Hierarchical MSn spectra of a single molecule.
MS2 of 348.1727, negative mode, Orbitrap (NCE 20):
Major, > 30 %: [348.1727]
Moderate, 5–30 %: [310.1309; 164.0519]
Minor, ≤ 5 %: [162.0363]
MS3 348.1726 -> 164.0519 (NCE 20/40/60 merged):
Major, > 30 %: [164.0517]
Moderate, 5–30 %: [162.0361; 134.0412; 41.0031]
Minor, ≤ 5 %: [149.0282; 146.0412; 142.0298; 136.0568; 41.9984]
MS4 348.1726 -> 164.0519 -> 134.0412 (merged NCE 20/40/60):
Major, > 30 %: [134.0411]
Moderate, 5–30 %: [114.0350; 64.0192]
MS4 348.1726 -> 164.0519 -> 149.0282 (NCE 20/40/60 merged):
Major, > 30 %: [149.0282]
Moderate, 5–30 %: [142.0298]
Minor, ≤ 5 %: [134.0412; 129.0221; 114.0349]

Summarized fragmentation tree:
C18H23FN3O3- -(C9H16N2O2)-> C9H7FNO- -(CH2O)-> C8H5FN-
C18H23FN3O3- -(C9H16N2O2)-> C9H7FNO- -(CH3)-> C8H4FNO-
1. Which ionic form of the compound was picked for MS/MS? [M-H]-
2. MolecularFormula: C18H24FN3O3
3. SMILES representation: CC1(C)CN(CCNC(=O)C2CC(=O)Nc3cc(F)ccc32)CCO1
